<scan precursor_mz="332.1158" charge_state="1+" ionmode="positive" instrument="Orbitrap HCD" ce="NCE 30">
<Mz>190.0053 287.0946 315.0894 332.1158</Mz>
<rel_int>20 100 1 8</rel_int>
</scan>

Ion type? [M+H]+
Determine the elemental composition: C17H18ClN3O2
Note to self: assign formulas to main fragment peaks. 287.0946 C16H16ClN2O+, 190.0053 C10H5ClNO+
What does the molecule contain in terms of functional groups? amide, benzene ring, pyridine, aryl chloride
SMILES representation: NC(=O)C1(NC(=O)c2ccc(Cl)c3ncccc23)CCCCC1
